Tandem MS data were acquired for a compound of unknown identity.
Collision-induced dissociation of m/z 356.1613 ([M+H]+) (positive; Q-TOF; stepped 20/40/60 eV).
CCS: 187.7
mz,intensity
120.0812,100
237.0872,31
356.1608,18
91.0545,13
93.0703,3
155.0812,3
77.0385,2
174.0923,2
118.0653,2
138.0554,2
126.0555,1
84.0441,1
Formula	C19H21N3O4
Groups	amide, lactam, alcohol, benzene ring
Smiles	Cc1ccc(N2CC(C(=O)N3CC(c4cc(CO)on4)C3)CC2=O)cc1
